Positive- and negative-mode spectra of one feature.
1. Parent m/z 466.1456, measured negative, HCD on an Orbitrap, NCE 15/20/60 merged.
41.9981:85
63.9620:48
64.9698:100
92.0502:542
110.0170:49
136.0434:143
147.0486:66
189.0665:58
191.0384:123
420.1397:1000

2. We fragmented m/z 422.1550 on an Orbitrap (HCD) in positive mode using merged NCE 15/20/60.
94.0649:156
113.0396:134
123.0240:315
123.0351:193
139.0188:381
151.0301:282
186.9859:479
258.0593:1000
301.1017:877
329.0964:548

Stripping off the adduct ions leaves 421.1474 from 466.1456 as [M+HCOO]-; 421.1477 from 422.1550 as [M+H]+.
Question: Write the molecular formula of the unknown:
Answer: C20H24FN3O4S
Question: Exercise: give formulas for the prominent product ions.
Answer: from the [M+H]+ precursor, 329.0964 C14H18FN2O4S+, 301.1017 C13H18FN2O3S+, 258.0593 C11H13FNO3S+, 186.9859 C7H4FO3S+, 123.0240 C7H4FO+
Question: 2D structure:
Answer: CCN(CC)S(=O)(=O)c1cc(C(=O)NC(C)C(=O)Nc2ccccc2)ccc1F
